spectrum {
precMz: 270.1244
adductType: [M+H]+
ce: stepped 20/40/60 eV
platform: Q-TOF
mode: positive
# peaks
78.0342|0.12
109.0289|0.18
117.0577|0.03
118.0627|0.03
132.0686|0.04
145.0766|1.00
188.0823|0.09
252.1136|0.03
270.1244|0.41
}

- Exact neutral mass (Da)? 269.1164
- Give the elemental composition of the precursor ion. C15H16N3O2+
- Can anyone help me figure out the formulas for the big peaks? 188.0823 C10H10N3O+; 145.0766 C9H9N2+; 132.0686 C8H8N2+; 109.0289 C6H5O2+; 78.0342 C5H4N+
- What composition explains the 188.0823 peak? C10H10N3O+
- Fragment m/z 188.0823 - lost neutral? C5H6O
- Predicted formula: C15H15N3O2
- double_bond_equivalents: 10
- Detected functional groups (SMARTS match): amide, pyridine, furan, imidazole
- Connectivity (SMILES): Cc1ccc(C(=O)NCCc2cn3ccccc3n2)o1
